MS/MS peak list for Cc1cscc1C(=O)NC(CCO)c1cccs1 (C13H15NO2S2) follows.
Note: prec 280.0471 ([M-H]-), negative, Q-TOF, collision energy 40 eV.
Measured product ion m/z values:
{"MZ": [82.996, 97.011, 109.010, 152.017, 166.033, 250.038],
 "abundance": [15, 100, 7, 4, 6, 3],
 "ann": ["C4H3S-", "C5H5S-", "C6H5S-", "C7H6NOS-", "C8H8NOS-", "C12H12NOS2-"]}
